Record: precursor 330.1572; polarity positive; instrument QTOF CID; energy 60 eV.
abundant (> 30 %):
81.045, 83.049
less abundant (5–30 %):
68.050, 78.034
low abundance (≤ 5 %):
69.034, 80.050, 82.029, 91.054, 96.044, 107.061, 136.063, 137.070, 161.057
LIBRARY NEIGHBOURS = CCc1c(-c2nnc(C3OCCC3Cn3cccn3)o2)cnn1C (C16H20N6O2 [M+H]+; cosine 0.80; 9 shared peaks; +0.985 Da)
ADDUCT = [M+H]+
FORMULA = C16H19N5O3
FRAGMENTS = 137.070 C7H9N2O+, 96.044 C5H6NO+, 83.049 C5H7O+, 81.045 C4H5N2+, 80.050 C5H6N+, 78.034 C5H4N+, 68.050 C4H6N+
SMILES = CCc1onc(C)c1-c1nnc(C2OCCC2Cn2cccn2)o1
